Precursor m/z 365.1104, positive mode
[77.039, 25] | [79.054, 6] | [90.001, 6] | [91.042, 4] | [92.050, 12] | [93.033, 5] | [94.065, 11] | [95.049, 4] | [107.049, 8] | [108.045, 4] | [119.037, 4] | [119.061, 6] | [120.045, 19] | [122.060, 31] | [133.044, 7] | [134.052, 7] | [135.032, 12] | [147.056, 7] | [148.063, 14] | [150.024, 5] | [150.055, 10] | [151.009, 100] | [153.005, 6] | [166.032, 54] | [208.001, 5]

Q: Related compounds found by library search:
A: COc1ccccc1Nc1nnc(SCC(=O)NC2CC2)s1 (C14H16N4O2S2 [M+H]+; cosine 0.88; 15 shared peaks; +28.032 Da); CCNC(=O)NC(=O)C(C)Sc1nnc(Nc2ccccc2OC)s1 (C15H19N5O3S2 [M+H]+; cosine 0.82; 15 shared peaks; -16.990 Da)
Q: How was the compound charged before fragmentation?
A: [M+H]+
Q: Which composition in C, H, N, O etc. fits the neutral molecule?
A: C16H20N4O2S2
Q: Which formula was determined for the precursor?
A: C16H21N4O2S2+
Q: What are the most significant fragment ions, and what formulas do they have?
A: 122.060 C7H8NO+, 120.045 C7H6NO+, 94.065 C6H8N+, 92.050 C6H6N+, 77.039 C6H5+
Q: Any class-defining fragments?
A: 77.039 = phenyl
Q: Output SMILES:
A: n1nc(Nc2ccccc2OC)sc1SCC(=O)NC1CCCC1
Q: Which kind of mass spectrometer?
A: Bruker timsTOF Pro 2
Q: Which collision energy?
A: 60 eV
Q: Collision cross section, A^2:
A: 192.3
